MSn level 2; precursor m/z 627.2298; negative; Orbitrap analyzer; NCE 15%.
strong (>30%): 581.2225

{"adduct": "[M+HCOO]-", "formula": "C28H38O13", "fragments": "581.2225 C28H37O13-", "rdbe": "10", "class": "Lignans, neolignans and related compounds / Lignan glycosides", "smiles": "COc1cc(C2c3c(cc(OC)c(O)c3OC)CC(COC3OC(CO)C(O)C(O)C3O)C2CO)cc(OC)c1O"}
